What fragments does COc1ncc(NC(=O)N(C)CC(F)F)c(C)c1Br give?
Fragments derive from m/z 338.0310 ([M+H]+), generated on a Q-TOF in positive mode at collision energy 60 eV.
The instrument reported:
ABUNDANT [30-100%]	227.954 / 199.958 [C6H5BrN2O+] / 121.040
LESS ABUNDANT [5-30%]	242.977 [C8H8BrN2O2+] / 198.951 [C6H4BrN2O+] / 182.956 / 171.964 / 163.051 [C8H7N2O2+] / 155.945 [C5H3BrN+] / 149.036 / 135.055 [C7H7N2O+] / 103.030 / 78.035
LOW ABUNDANCE [0-5%]	119.024 / 93.045
Ion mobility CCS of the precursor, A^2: 162.7
